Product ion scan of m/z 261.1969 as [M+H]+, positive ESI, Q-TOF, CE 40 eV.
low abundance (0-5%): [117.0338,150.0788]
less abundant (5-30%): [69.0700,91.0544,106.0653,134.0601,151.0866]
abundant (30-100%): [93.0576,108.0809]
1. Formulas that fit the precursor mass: C16H24N2O (+2.9 ppm), C14H29O2P (-3.4 ppm), C15H29ClO (-4.1 ppm), C9H21FN8 (+8.8 ppm); 5 CHNOPSFCl formulas within 10 ppm
2. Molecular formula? C16H24N2O
3. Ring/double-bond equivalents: 6
4. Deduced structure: Cc1ccc(C(N)=O)cc1NCCCC1CCCC1
5. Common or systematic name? 3-[(3-cyclopentylpropyl)amino]-4-methylbenzamide
